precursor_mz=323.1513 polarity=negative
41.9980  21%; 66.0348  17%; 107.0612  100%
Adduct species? [M-H]-
Formulas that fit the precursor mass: C18H20N4O2 (-0.2 ppm), C15H24ClF3N2 (+1.7 ppm), C10H24N6O4S (+1.9 ppm), C15H21FN4O3 (-3.7 ppm), C17H24O6 (+4.0 ppm); 18 CHNOPSFCl formulas within 5 ppm
Give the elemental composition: C18H20N4O2
Structure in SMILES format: N(C(=O)NC1CC(=O)N(c2ccc(C)cc2)C1)c1cccc(C)n1
MS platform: Orbitrap ID-X, MSn scans merged into one pseudo-MS2
Energy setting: NCE 15/20/40/60 merged
